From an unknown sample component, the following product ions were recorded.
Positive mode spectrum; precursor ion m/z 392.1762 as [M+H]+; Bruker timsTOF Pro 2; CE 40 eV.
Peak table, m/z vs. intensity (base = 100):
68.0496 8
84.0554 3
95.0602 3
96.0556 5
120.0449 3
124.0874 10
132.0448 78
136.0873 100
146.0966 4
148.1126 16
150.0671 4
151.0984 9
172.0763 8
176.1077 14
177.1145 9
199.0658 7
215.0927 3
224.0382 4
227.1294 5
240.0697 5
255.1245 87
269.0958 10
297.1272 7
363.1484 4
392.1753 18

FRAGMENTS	176.1077 C11H14NO+, 148.1126 C10H14N+, 136.0873 C7H10N3+
FORMULA	C18H25N5O3S
RDBE	9
NAME	4-{[(4-cyclopropyl-5-methyl-4H-1,2,4-triazol-3-yl)methyl]sulfamoyl}-N,N-diethylbenzamide
SMILES	CCN(CC)C(=O)c1ccc(S(=O)(=O)NCc2nnc(C)n2C2CC2)cc1
